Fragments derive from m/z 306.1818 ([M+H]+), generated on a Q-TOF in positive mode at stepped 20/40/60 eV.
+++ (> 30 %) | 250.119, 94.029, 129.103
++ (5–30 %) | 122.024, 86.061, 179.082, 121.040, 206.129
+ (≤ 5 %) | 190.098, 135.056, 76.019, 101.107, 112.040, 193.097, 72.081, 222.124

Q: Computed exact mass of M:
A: 305.1739
Q: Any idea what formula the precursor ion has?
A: C16H24N3O3+
Q: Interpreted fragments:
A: 250.119 C12H16N3O3+, 206.129 C11H16N3O+, 179.082 C9H11N2O2+, 129.103 C6H13N2O+, 122.024 C6H4NO2+, 121.040 C6H5N2O+, 94.029 C5H4NO+, 86.061 C4H8NO+
Q: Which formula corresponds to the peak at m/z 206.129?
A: C11H16N3O+
Q: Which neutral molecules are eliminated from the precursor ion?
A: C4H8 (butene) to 250.119
Q: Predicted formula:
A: C16H23N3O3
Q: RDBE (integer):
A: 7
Q: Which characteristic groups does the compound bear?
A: amide; lactam; pyridine; piperazine
Q: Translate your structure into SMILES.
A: c1(OC(C)(C)C)ccc(C(=O)N2CC(=O)N(C)CC2C)nc1
